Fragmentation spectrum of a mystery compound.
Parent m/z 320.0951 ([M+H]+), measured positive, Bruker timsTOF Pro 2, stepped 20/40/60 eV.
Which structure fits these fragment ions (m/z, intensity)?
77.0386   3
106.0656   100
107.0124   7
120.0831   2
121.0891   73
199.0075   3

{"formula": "C16H17NO4S", "smiles": "CCN(c1ccccc1)S(=O)(=O)c1ccc2c(c1)OCCO2"}
